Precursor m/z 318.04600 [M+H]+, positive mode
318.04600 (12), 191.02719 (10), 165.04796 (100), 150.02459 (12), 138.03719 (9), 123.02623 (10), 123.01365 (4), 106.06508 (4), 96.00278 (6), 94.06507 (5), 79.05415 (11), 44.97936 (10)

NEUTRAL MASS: 317.0390
FORMULA: C15H12ClN3OS
GROUPS: urea, benzene ring, thiazole, aryl chloride
SMILES: Cc1cccc2sc(NC(=O)Nc3ccc(Cl)cc3)nc12
INSTRUMENT: Orbitrap ID-X, MSn scans merged into one pseudo-MS2
COLLISION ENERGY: NCE 20/30/40/60 merged
